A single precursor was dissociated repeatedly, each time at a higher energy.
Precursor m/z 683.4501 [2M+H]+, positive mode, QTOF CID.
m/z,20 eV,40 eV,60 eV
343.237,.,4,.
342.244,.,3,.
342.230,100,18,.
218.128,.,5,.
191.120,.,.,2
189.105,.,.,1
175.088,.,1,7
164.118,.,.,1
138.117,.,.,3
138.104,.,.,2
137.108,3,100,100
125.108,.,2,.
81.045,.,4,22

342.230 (C19H28N5O+) rules the low-energy spectrum, and 137.108 (C8H13N2+) rules the high-energy one.
1. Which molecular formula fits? C19H27N5O
2. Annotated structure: CC(C)Cn1cc(CNCC2CC(=O)N(C)C2c2cccnc2)cn1
